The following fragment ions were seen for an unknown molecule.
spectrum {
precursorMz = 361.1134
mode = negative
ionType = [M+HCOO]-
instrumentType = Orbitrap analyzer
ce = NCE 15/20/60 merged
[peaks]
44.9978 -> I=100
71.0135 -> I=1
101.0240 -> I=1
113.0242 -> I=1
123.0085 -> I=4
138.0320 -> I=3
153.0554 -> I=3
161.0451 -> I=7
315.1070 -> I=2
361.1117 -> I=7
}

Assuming [M+HCOO]-, what neutral mass results? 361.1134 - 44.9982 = 316.1152 Da.
Tolerance 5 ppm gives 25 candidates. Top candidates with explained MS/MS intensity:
C13H15F3N4O2 +1.5 ppm, 100%
C14H20O8 -2.0 ppm, 98%
C11H12N10O2 +2.3 ppm, 100%
C15H21FO4S +2.3 ppm, 100%
C15H24O3S2 -4.7 ppm, 98%
Tied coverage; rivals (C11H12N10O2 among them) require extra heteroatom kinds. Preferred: C14H20O8, -2.0 ppm, RDBE 5.
Main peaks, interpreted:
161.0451 C6H9O5-, loss of C9H12O5
138.0320 C7H6O3-, loss of C8H15O7
123.0085 C6H3O3-, loss of C9H18O7
44.9978 CHO2-, loss of C14H20O8
Interpreted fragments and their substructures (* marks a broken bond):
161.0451 *C1OC(CO)C(O)C(O)C1O
Chemical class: Organic oxygen compounds > Organooxygen compounds > Carbohydrates and carbohydrate conjugates
The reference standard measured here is 3,4-Dimethoxyphenyl beta-D-glucoside, C14H20O8, COc1ccc(OC2OC(CO)C(O)C(O)C2O)cc1OC.
